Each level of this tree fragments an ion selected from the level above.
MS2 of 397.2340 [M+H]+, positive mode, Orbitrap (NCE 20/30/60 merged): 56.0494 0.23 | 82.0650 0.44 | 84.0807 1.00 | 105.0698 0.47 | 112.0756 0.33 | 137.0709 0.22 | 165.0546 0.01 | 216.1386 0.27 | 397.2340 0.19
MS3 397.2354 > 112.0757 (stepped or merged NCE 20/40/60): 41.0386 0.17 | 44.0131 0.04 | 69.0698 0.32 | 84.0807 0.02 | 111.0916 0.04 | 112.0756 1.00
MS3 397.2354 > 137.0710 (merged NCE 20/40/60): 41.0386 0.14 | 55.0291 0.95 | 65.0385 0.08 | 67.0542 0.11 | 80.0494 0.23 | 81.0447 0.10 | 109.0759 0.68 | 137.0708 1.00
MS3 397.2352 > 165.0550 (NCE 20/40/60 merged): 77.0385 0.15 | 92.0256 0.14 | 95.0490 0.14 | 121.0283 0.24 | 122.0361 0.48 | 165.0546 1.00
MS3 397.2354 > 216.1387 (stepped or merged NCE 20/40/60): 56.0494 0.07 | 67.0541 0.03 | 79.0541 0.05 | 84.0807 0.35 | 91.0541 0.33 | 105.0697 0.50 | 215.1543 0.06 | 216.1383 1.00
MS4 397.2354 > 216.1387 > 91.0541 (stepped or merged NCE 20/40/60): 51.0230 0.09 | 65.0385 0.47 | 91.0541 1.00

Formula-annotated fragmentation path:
C21H29N6O2+ -(C15H19N5O)-> C6H10NO+
C21H29N6O2+ -(C14H20N4O)-> C7H9N2O+
C21H29N6O2+ -(C7H11N5O)-> C14H18NO+ -(C7H11NO)-> C7H7+
formula: C21H28N6O2
smiles: O=C(NC1CCN(C(=O)CCc2ccccc2)CC1)C1CCc2nnnn2CC1
